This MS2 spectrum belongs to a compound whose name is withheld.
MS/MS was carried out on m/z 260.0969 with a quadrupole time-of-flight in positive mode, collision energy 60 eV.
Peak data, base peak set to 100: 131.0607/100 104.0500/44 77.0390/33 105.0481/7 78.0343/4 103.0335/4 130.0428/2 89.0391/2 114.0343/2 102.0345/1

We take [M+H]+, so the intact neutral weighs 260.0969 - 1.0073 = 259.0896 Da.
22 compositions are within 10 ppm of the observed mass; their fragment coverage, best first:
C12H13N5S +1.8 ppm, 100%
C9H14FN5OS -2.6 ppm, 99%
C14H14ClN3 +7.7 ppm, 98%
With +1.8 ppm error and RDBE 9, C12H13N5S fits the fragments better than the alternatives.
Consistent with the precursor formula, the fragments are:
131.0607 C8H7N2+, loss of C4H7N3S
77.0390 C6H5+, loss of C6H9N5S; phenyl
Annotation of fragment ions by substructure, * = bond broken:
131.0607 *Cc1ccc2[nH]cnc2c1
Result: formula C12H13N5S, SMILES CCc1nsc(NCc2ccc3[nH]cnc3c2)n1
